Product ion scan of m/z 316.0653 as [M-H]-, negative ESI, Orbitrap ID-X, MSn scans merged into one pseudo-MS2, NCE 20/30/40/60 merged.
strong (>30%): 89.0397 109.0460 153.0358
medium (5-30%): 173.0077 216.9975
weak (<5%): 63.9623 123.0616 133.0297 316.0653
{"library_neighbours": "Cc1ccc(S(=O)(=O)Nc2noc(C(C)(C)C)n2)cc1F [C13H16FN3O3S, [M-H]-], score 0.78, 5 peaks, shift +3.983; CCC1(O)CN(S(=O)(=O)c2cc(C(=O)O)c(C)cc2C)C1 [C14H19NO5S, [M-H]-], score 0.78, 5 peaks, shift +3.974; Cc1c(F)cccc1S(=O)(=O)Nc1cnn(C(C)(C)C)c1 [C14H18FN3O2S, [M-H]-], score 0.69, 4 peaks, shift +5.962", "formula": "C13H16FNO5S", "smiles": "CCC1(O)CN(S(=O)(=O)c2cc(C(=O)O)cc(F)c2C)C1"}
